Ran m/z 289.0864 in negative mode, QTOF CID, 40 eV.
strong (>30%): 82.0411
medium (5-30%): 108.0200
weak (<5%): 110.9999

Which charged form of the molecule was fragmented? [M-H]-
Assigned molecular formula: C14H15ClN4O
Name: 3-[1-(4-chlorophenyl)cyclobutyl]-1-(1H-pyrazol-4-yl)urea
SMILES: O=C(Nc1cn[nH]c1)NC1(c2ccc(Cl)cc2)CCC1
